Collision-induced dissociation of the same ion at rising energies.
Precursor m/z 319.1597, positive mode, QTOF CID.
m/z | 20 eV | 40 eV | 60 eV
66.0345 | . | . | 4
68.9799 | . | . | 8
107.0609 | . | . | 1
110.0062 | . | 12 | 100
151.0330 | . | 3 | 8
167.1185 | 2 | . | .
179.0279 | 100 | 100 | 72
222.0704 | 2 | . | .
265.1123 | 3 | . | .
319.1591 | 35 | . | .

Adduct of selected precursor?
[M+H]+
Fragment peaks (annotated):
179.0279 C8H7N2OS+
Top-ranked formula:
C16H22N4OS
Putative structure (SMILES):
Cc1nn(C)c2sc(C(=O)N3CCN(CC4CC4)CC3)cc12
